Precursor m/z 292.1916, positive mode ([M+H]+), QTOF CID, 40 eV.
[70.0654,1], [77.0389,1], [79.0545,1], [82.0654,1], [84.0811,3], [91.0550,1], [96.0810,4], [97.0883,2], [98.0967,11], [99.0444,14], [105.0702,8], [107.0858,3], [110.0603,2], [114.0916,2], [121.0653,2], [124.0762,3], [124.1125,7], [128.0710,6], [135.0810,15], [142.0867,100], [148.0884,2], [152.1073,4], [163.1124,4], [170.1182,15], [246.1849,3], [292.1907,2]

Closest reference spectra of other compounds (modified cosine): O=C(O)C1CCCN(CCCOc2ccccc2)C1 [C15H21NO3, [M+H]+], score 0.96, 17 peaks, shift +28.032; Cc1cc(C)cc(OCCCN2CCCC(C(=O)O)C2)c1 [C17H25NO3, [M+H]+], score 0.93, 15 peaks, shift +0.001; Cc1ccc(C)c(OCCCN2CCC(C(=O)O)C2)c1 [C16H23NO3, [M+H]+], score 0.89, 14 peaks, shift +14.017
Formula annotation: C17H25NO3
Diagnostic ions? 84.0811 = tetrahydropyridinium (piperidine type)
Which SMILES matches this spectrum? Cc1ccc(OCCCN2CCCC(C(=O)O)C2)cc1C
